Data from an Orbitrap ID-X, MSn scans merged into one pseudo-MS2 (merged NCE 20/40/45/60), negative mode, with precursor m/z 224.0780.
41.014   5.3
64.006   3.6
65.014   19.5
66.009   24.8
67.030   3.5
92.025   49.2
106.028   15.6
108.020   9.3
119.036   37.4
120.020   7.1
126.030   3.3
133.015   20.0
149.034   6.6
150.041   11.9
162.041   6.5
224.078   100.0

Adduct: [M-H]-
Candidate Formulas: C7H15NO7 (+1.9 ppm), C8H19NO2S2 (-2.0 ppm), C8H11N5O3 (-4.1 ppm); 5 CHNOPSFCl formulas within 5 ppm
Formula: C8H11N5O3
Rdbe: 6
Class: Organoheterocyclic compounds > Imidazopyrimidines > Purines and purine derivatives
Np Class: Alkaloids / Pseudoalkaloids / pteridine alkaloids
Groups: alcohol, imidazole, pyrimidine
Smiles: Nc1nc(=O)c2ncn(COCCO)c2[nH]1
Name: acyclovir
Reported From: Epicoccum nigrum
